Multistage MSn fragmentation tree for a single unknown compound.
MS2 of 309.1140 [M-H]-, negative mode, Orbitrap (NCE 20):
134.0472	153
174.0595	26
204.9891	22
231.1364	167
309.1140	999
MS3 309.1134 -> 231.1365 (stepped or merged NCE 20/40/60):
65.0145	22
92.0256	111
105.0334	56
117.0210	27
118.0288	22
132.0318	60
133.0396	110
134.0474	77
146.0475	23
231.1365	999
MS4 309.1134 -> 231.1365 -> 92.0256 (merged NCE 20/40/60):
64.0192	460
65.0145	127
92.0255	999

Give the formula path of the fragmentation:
C12H17N6O2S- -(CH2O2S)-> C11H15N6-
Question: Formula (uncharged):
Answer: C12H18N6O2S
Question: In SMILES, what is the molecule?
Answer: CS(=O)(=O)N1CCC(CNc2ncnc3[nH]ncc23)CC1
